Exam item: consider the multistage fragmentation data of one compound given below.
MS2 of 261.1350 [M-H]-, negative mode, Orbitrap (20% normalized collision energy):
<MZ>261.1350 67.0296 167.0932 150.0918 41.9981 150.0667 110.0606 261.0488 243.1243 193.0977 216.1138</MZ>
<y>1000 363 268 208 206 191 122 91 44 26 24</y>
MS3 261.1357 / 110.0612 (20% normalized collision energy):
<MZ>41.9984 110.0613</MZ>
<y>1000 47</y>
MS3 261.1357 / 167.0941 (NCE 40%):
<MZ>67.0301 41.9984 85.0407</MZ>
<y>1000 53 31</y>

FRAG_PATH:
C13H17N4O2-, minus C7H9N3O gives C6H8NO-
C13H17N4O2-, minus C6H6O gives C7H11N4O-
Which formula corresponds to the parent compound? C13H18N4O2. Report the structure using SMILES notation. CC(Cn1cccn1)(NC(=O)C1CC=CC1)C(N)=O.
